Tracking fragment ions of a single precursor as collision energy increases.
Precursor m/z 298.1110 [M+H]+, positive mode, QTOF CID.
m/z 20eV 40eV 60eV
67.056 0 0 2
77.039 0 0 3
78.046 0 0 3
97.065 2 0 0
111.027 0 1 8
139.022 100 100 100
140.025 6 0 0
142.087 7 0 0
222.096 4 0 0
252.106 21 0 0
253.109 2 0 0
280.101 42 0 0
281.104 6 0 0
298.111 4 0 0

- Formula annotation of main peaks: 280.101 C14H18NO3S+, 252.106 C13H18NO2S+, 139.022 C7H7OS+
- Write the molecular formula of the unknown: C14H19NO4S
- Please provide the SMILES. Cc1cc(C(=O)NCC2(C(=O)O)CCOCC2)sc1C
